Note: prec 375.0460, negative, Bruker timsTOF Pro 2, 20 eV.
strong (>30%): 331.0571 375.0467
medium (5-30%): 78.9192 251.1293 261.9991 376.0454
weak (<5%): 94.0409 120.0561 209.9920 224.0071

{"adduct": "[M-H]-", "neutral_mass": "376.0535", "precursor_ion": "C16H16BrN4O2-", "fragments": "331.0571 C15H16BrN4-; 251.1293 C15H15N4-; 78.9192 Br-", "neutral_losses": "CO2 (carbon dioxide) to 331.0571", "diagnostic_ions": "78.9192 = bromide", "formula": "C16H17BrN4O2", "rdbe": "10", "groups": "carboxylic acid, tertiary amine, aniline nitrogen, benzene ring, piperazine, aryl bromide", "name": "3-bromo-4-{[4-(pyrazin-2-yl)piperazin-1-yl]methyl}benzoic acid", "smiles": "O=C(O)c1ccc(CN2CCN(c3cnccn3)CC2)c(Br)c1"}
